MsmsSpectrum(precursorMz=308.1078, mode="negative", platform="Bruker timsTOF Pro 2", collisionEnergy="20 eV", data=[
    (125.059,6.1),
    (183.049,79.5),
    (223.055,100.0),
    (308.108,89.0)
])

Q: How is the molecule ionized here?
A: [M-H]-
Q: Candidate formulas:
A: C14H19N3O3S (+1.2 ppm), C14H17ClFN5 (-1.9 ppm), C16H20ClNO3 (+6.2 ppm); 39 CHNOPSFCl formulas within 10 ppm
Q: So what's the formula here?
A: C14H19N3O3S
Q: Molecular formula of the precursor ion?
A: C14H18N3O3S-
Q: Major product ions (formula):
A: 183.049 C9H11O2S-
Q: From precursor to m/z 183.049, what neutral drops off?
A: C5H7N3O
Q: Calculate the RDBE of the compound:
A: 7
Q: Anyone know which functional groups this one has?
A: sulfonamide, benzene ring
Q: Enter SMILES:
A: CCCc1ccc(S(=O)(=O)Nc2nnc(CCC)o2)cc1
Q: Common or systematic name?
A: 4-propyl-N-(5-propyl-1,3,4-oxadiazol-2-yl)benzene-1-sulfonamide
